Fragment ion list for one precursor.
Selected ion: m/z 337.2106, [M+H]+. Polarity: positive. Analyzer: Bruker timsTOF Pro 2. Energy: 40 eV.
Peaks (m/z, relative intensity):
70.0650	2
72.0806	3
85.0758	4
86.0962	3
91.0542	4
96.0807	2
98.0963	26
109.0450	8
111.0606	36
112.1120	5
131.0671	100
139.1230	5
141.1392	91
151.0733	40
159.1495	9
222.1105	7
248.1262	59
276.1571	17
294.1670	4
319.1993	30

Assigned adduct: [M+H]+. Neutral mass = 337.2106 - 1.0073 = 336.2033 Da.
Taking C16H27F3N2O2 from the 26 candidates at 10 ppm (+2.6 ppm error, RDBE 3).
Breaking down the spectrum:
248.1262 C12H17F3NO+, loss of C4H11NO
151.0733 C7H10F3+, loss of C9H18N2O2
141.1392 C8H17N2+, loss of C8H11F3O2
131.0671 C7H9F2+, loss of C9H19FN2O2
111.0606 C7H8F+, loss of C9H20F2N2O2
Each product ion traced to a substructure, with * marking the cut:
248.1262 *CCN(CC*)C(=O)C1CCCC(C(F)(F)F)C1
151.0733 *C1CCCC(C(F)(F)F)C1
141.1392 *N1CCN(CC(*)(C)C)CC1
So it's CC(C)(O)CN1CCN(C(=O)C2CCCC(C(F)(F)F)C2)CC1, which fits C16H27F3N2O2.
